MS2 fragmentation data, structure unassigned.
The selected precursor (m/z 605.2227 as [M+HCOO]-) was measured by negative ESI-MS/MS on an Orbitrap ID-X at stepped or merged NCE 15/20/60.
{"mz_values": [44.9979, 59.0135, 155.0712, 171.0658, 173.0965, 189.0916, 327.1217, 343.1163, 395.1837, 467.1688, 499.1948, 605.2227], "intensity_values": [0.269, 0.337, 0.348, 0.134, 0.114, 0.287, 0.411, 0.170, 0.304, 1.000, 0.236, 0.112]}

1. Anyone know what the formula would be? C29H36O11
2. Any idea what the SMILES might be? C1(c2ccoc2)OC(=O)CC2C1(C)CCC1C3(C)C(=O)C(O)(C(OC(C)=O)C(C)(C)C3C(O)C(=O)OC)C3OC213
